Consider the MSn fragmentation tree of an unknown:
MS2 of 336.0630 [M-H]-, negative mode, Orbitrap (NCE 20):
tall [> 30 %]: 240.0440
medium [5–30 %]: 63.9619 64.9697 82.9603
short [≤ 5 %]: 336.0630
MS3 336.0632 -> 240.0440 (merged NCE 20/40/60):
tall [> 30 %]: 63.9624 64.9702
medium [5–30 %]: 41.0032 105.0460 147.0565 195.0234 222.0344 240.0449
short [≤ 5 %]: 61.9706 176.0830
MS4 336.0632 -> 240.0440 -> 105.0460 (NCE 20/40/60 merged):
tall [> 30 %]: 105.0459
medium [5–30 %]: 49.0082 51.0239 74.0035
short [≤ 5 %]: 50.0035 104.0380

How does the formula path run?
C12H13F3N3O3S- -(C3H3F3)-> C9H10N3O3S- -(C3H5NO3S)-> C6H5N2-
FORMULA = C12H14F3N3O3S
SMILES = Cn1nccc1-c1ccc(CNS(=O)(=O)CCC(F)(F)F)o1
